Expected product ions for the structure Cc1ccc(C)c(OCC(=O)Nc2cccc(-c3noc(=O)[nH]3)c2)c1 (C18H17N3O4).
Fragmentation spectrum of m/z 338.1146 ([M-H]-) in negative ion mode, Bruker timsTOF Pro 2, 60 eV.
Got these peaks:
  Peak m/z  rel. int.
---------------------
  104.0380         12
  121.0662        100
  131.0495          7
  145.0405          3
  172.0518          3
  173.0342          7
  175.0382          6
Collision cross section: 190.2
